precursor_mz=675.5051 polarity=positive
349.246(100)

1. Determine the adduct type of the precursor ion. [2M+Na]+
2. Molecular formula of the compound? C18H34N2O3
3. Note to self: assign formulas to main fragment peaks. 349.246 C18H34N2NaO3+
4. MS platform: Bruker timsTOF Pro 2
5. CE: 20 eV
6. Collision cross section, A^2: 267.8
